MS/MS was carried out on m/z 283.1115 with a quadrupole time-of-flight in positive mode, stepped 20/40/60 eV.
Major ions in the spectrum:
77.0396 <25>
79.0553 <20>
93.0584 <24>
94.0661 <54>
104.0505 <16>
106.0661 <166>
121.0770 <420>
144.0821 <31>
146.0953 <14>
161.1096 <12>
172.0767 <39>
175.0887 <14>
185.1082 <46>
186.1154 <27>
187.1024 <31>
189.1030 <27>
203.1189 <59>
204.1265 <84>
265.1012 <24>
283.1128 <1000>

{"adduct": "[M+H]+", "formula": "C13H18N2O3S", "smiles": "Cc1cccnc1CNC(=O)C1(S(C)(=O)=O)CCC1"}
